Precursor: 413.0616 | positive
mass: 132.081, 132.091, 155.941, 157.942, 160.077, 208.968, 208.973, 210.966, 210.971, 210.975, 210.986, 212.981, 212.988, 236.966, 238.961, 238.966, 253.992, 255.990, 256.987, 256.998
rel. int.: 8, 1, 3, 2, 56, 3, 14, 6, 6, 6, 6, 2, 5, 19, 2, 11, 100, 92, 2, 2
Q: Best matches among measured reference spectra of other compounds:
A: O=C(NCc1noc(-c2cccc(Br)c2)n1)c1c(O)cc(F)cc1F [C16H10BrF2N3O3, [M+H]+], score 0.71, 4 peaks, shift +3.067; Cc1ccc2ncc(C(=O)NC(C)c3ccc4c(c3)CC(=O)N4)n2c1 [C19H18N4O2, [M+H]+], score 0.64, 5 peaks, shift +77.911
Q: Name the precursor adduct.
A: [M+H]+
Q: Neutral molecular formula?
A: C19H17BrN4O2
Q: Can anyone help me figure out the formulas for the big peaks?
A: 208.973 C8H6BrN2+, 160.077 C10H10NO+, 132.081 C9H10N+
Q: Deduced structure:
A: c1cc2nc(C)c(C(=O)NC(C)c3ccc4c(c3)CC(=O)N4)n2cc1Br
Q: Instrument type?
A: Bruker timsTOF Pro 2
Q: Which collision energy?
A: 40 eV
Q: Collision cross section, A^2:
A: 198.1
